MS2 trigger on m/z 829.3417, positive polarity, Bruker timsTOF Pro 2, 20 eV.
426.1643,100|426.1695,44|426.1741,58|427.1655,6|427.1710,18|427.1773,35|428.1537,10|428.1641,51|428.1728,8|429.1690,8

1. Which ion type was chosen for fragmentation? [2M+Na]+
2. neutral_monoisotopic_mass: 403.1775
3. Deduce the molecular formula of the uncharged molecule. C20H26ClN5O2
